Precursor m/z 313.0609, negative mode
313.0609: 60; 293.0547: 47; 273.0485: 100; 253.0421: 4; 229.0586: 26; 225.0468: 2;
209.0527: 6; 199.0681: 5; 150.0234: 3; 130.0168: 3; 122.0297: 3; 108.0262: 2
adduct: [M-H]-
formula: C14H10F4N2O2
precursor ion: C14H9F4N2O2-
fragments: 293.0547 C14H8F3N2O2-; 273.0485 C14H7F2N2O2-; 253.0421 C14H6FN2O2-; 229.0586 C13H7F2N2-; 199.0681 C12H8FN2-
rdbe: 9
smiles: O=C(Nc1cccn(CC(F)(F)F)c1=O)c1ccc(F)cc1
instrument: Bruker timsTOF Pro 2
collision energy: stepped 20/40/60 eV
ccs: 165.7
